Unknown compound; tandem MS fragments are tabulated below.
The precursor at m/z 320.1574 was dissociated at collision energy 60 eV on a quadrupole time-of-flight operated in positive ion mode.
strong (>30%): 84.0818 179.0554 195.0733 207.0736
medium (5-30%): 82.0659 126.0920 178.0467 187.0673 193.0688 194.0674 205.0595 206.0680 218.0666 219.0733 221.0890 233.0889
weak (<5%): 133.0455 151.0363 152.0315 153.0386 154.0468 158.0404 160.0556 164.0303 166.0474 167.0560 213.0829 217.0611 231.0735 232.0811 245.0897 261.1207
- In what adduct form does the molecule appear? [M+H]+
- Formula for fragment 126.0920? C7H12NO+
- Loss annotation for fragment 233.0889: C4H9NO
- Write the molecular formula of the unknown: C17H19F2N3O
- Please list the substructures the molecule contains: amide, aniline nitrogen, benzene ring, pyridine, piperidine, aryl fluoride
- Top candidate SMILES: Fc1ccc2c(N3CCCC(NC(C)=O)C3)cc(C)nc2c1F
